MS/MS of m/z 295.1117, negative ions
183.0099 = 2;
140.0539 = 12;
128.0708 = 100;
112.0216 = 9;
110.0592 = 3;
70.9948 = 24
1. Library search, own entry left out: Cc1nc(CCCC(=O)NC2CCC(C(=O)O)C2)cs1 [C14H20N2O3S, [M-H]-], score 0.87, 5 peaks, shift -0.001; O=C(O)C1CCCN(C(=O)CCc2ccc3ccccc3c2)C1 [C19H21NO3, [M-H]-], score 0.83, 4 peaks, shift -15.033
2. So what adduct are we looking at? [M-H]-
3. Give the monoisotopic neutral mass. 296.1195
4. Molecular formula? C14H20N2O3S
5. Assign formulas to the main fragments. 140.0539 C7H10NS-; 128.0708 C6H10NO2-; 112.0216 C5H6NS-
6. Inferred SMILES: Cc1nc(CCCC(=O)N2CCC(C(=O)O)CC2)cs1
7. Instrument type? Bruker timsTOF Pro 2
8. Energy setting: 40 eV
9. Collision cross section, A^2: 186.1
